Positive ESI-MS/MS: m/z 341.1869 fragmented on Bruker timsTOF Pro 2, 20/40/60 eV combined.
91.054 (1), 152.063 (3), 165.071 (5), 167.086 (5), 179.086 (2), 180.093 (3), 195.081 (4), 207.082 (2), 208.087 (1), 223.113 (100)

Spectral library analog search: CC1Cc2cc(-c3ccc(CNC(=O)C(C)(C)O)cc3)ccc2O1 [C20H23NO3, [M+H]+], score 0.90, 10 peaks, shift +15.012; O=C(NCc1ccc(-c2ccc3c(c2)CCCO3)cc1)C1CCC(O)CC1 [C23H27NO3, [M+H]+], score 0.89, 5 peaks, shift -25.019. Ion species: [M+H]+. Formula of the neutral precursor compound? C20H24N2O3. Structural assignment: C(NC(=O)C(N)COC)c1ccc(-c2ccc3c(c2)CC(C)O3)cc1.
